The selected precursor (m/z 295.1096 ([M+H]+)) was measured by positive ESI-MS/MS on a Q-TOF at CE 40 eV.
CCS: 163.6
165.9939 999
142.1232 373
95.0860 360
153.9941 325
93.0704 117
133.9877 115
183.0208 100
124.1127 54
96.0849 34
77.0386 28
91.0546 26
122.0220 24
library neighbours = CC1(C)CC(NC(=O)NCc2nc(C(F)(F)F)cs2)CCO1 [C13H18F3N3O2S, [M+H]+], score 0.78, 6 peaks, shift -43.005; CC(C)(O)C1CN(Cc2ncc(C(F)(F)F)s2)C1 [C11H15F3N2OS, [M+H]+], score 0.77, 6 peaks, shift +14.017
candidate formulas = C15H11FN6 (-2.0 ppm), C14H15FN2O4 (+2.5 ppm), C12H17F3N2OS (+3.2 ppm); 38 CHNOPSFCl formulas within 10 ppm
formula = C12H17F3N2OS
smiles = C(O)C1CCCCC1NCc1nc(C(F)(F)F)cs1
